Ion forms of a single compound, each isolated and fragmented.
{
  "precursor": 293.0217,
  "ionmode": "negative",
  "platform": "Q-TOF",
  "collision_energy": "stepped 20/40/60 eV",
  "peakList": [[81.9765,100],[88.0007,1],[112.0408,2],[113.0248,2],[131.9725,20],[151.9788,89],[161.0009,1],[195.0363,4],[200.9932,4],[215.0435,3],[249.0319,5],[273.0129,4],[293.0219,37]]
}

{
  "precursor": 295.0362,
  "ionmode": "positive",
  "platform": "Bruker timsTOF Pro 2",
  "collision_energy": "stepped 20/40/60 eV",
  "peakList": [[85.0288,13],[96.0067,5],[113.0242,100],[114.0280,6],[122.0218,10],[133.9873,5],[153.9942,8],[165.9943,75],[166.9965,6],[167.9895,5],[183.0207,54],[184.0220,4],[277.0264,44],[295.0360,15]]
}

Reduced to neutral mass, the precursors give 294.0290 from 293.0217 as [M-H]-; 294.0289 from 295.0362 as [M+H]+.
1. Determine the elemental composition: C10H9F3N2O3S
2. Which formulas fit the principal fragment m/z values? from the [M-H]- precursor, 273.0129 C10H7F2N2O3S-; 249.0319 C9H8F3N2OS-; 151.9788 C4HF3NS-; 131.9725 C4F2NS-
3. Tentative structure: O=C(O)C1CC1C(=O)NCc1nc(C(F)(F)F)cs1
